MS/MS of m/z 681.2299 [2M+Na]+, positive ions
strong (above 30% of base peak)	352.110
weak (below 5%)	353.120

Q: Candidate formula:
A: C17H19N3O2S
Q: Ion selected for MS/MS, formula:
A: C34H38N6NaO4S2+
Q: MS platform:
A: Bruker timsTOF Pro 2
Q: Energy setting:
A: 20 eV
Q: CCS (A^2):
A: 265.4
